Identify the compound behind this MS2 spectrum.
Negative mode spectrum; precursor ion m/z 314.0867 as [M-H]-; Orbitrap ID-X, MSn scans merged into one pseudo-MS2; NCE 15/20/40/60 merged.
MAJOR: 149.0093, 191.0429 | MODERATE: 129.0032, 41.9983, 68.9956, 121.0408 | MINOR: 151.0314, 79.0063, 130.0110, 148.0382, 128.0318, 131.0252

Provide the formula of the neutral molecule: C12H12F3N5O2
Structure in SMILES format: CC(C(=O)Nc1cnn(C)c1)n1nc(C(F)(F)F)ccc1=O
